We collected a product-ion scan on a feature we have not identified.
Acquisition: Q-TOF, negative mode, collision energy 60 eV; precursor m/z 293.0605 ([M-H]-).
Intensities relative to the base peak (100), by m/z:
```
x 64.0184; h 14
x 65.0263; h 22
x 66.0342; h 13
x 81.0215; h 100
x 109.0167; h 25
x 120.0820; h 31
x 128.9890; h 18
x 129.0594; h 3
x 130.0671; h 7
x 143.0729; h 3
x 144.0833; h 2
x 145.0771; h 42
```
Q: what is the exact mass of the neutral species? 294.0674
Deduce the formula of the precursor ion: C13H13N2O4S-
Determine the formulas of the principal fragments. 128.9890 C4H3NO2S-, 120.0820 C8H10N-, 109.0167 C5H3NO2-, 66.0342 C4H4N-, 64.0184 C4H2N-
Calculated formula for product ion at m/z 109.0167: C5H3NO2-
Neutral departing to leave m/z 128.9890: C9H10NO2
Identify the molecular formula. C13H14N2O4S
Hydrogen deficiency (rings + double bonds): 8
Functional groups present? carboxylic acid; aniline nitrogen; sulfonamide; benzene ring
In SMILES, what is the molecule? Cc1cccc(NS(=O)(=O)c2c[nH]c(C(=O)O)c2)c1C
